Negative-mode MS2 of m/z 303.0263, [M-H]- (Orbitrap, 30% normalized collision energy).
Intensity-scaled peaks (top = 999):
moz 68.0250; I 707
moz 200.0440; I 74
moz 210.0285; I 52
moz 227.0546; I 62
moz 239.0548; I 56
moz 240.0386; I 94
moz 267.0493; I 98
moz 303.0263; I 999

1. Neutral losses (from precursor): ClH (hydrogen chloride) to 267.0493
2. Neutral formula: C11H8ClF3N4O
3. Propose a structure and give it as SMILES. O=C(CCl)Nc1cc(C(F)(F)F)ccc1-n1cncn1
